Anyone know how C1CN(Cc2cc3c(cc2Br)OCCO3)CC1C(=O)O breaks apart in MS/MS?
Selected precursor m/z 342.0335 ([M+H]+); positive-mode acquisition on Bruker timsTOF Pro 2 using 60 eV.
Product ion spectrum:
|m/z|intensidade|atribuição|
|:---|:---|:---|
|75.0235|0.05||
|76.0305|0.05||
|91.0545|0.19|C7H7+|
|92.0620|0.11|C7H8+|
|94.0431|0.04|C6H6O+|
|102.0464|0.05|C8H6+|
|120.0578|0.08|C8H8O+|
|122.0366|0.07||
|142.9495|0.04|C5H4Br+|
|154.9499|0.39|C6H4Br+|
|182.9449|0.19|C7H4BrO+|
|198.9755|0.12|C8H8BrO+|
|200.9553|1.00|C7H6BrO2+|
|208.9605|0.09|C9H6BrO+|
|226.9704|0.58|C9H8BrO2+|
